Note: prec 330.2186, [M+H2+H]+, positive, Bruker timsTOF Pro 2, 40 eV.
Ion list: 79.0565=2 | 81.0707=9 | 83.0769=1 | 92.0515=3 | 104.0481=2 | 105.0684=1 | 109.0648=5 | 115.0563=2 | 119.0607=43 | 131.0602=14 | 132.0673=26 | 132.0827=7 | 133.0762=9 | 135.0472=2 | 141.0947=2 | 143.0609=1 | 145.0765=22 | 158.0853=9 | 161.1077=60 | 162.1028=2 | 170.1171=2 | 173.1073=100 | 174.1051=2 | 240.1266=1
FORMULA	C19H25N3O2
GROUPS	ester; methoxy; secondary amine; benzene ring; imidazole
NAME	methyl 4-{[(1-cyclopropyl-1H-1,3-benzodiazol-2-yl)methyl]amino}cyclohexane-1-carboxylate
SMILES	COC(=O)C1CCC(NCc2nc3ccccc3n2C2CC2)CC1
